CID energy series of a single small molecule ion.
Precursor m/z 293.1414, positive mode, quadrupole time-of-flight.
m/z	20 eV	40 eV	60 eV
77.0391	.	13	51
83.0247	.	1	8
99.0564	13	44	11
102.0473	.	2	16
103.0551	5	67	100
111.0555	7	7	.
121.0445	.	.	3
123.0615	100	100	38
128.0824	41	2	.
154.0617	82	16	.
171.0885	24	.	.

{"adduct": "[M+H]+", "fragments": "171.0885 C6H11N4O2+; 154.0617 C6H8N3O2+; 128.0824 C5H10N3O+; 123.0615 C8H8F+; 99.0564 C4H7N2O+; 77.0391 C6H5+", "formula": "C14H17FN4O2", "smiles": "Cc1noc(CCNC(=O)NC(C)c2ccc(F)cc2)n1", "name": "1-[1-(4-fluorophenyl)ethyl]-3-[2-(3-methyl-1,2,4-oxadiazol-5-yl)ethyl]urea"}
